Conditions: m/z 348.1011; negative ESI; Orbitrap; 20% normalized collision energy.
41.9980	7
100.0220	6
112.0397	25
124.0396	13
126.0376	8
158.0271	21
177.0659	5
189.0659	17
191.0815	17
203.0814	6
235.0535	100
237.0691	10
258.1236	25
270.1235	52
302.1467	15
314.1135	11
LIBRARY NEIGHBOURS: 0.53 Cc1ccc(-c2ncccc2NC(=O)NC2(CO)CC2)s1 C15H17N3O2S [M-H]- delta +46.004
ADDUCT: [M-H]-
NEUTRAL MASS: 349.1096
FORMULA: C16H19N3O4S
FRAGMENTS: 270.1235 C15H16N3O2-, 258.1236 C14H16N3O2-, 235.0535 C11H11N2O2S-, 191.0815 C10H11N2O2-, 189.0659 C10H9N2O2-, 158.0271 C6H8NO2S-, 124.0396 C6H6NO2-, 112.0397 C5H6NO2-
DIAGNOSTIC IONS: 41.9980 = cyanate
CLASS: Amino acids, peptides, and analogues
GROUPS: carboxylic acid, amide, lactam, primary amine, thioether
NAME: cephradine
SMILES: CC1=C(C(=O)O)N2C(=O)C(NC(=O)C(N)C3=CCC=CC3)C2SC1
